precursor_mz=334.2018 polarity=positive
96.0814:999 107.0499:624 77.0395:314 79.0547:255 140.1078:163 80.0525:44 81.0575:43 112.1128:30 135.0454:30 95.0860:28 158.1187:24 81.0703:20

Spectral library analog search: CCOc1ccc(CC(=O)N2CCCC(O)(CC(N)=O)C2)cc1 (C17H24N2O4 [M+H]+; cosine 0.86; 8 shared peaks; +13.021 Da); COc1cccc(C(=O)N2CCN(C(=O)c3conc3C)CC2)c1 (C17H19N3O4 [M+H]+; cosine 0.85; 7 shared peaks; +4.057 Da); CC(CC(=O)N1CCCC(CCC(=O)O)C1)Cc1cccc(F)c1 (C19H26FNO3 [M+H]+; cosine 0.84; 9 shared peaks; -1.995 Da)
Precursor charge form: [M+H]+
Possible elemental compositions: C19H27NO4 (+1.5 ppm), C20H23N5 (-2.5 ppm), C17H32FNS2 (-4.5 ppm); 21 CHNOPSFCl formulas within 10 ppm
Molecular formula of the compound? C19H27NO4
Which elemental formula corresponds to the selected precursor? C19H28NO4+
Hallmark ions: 77.0395 = phenyl
Propose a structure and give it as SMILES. CC(C)Oc1ccccc1CC(=O)N1CCCC(CCC(=O)O)C1
Instrument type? Bruker timsTOF Pro 2
Collision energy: 60 eV
CCS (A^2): 180.3
